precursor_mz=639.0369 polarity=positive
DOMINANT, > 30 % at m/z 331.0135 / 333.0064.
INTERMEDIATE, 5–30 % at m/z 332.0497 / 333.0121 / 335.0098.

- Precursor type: [2M+Na]+
- Neutral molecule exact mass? 308.0232
- What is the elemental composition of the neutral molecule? C13H10Cl2N4O
- Formula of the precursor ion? C26H20Cl4N8NaO2+
- MS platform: Bruker timsTOF Pro 2
- Collision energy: 40 eV
- Collision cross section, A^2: 234.7
